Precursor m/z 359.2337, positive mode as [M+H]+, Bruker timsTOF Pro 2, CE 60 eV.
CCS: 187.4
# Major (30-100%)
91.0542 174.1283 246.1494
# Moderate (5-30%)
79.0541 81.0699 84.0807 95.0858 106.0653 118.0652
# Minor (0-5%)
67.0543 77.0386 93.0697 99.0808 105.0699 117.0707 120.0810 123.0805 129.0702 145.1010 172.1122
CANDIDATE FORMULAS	C18H31FN2O4 (-1.0 ppm), C21H30N2O3 (+2.2 ppm), C18H34ClF3O (+3.9 ppm); 29 CHNOPSFCl formulas within 10 ppm
FORMULA	C21H30N2O3
FRAGMENTS	246.1494 C15H20NO2+, 174.1283 C12H16N+, 91.0542 C7H7+
DIAGNOSTIC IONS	91.0542 = benzyl/tropylium, 84.0807 = tetrahydropyridinium (piperidine type)
SMILES	C1(CCC(=O)O)CCCN(C(C(=O)N2CCCCC2)c2ccccc2)C1
